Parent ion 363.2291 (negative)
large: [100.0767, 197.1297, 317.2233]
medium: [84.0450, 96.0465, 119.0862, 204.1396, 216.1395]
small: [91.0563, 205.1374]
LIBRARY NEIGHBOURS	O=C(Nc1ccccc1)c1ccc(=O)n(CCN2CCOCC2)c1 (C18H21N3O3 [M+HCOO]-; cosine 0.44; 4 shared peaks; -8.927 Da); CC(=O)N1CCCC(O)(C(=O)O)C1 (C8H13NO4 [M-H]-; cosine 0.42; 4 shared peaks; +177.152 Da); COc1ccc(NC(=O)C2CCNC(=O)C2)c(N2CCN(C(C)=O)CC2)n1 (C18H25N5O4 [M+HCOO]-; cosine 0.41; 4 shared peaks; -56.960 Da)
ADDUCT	[M+HCOO]-
CANDIDATE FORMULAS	C19H30N2O2 (+0.5 ppm), C17H35O3P (-4.7 ppm), C12H27FN8O (+5.4 ppm), C17H29F3N2 (+8.2 ppm); 9 CHNOPSFCl formulas within 10 ppm
FORMULA	C19H30N2O2
PRECURSOR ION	C20H31N2O4-
SMILES	CC(NC(=O)CCNC(=O)C(C)(C)C)C(C)(C)c1ccccc1
NAME	2,2-dimethyl-N-{2-[(3-methyl-3-phenylbutan-2-yl)carbamoyl]ethyl}propanamide
INSTRUMENT	Bruker timsTOF Pro 2
COLLISION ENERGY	40 eV
CCS	193.3
